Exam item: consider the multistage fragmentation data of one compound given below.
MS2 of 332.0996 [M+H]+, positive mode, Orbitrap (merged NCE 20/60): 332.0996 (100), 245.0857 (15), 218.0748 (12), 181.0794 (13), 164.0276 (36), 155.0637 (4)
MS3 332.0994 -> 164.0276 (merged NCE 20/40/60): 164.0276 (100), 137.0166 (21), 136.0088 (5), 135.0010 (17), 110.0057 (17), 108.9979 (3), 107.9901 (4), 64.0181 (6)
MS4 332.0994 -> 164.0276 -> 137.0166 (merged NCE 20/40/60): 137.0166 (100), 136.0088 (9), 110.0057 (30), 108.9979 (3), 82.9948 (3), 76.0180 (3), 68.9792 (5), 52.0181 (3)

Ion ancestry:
C15H18N5S2+ -(C8H12N2S)-> C7H6N3S+ -(CHN)-> C6H5N2S+
formula: C15H17N5S2
smiles: CCc1nnc(C2CCN(c3ncnc4ccsc34)CC2)s1
name: 4-(5-ethyl-1,3,4-thiadiazol-2-yl)-1-{thieno[3,2-d]pyrimidin-4-yl}piperidine
